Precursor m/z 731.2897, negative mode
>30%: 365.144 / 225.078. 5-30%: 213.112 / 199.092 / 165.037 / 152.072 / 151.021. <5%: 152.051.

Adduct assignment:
[2M-H]-
Chemical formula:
C20H19FN4O2
What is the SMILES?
COc1ccc(F)cc1CC(=O)Nc1cccc(-c2nc(C3CC3)n[nH]2)c1
Identify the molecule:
N-[3-(3-cyclopropyl-1H-1,2,4-triazol-5-yl)phenyl]-2-(5-fluoro-2-methoxyphenyl)acetamide
Which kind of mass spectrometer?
Bruker timsTOF Pro 2
Energy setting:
60 eV
CCS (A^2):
274.7
